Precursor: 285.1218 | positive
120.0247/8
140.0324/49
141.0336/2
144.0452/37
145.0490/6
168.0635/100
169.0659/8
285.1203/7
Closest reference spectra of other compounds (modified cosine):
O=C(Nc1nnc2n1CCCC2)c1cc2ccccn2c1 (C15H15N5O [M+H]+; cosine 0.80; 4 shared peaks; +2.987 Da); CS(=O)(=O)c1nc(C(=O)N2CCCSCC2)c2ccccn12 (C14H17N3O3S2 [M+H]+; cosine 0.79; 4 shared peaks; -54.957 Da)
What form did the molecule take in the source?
[M+H]+
Candidate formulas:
C14H15F3N2O (+3.1 ppm), C12H12N8O (+3.9 ppm), C9H16N8OS (-7.9 ppm), C9H22ClN4O2P (-8.3 ppm); 32 CHNOPSFCl formulas within 10 ppm
Composition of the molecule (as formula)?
C14H15F3N2O
Fragment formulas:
168.0635 C6H9F3NO+; 144.0452 C9H6NO+; 140.0324 C4H5F3NO+
Compound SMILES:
CCN(CCC(F)(F)F)C(=O)c1cc2ccccc2[nH]1
Molecule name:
N-ethyl-N-(3,3,3-trifluoropropyl)-1H-indole-2-carboxamide
MS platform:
Bruker timsTOF Pro 2
Which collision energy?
20 eV
CCS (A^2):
159.7
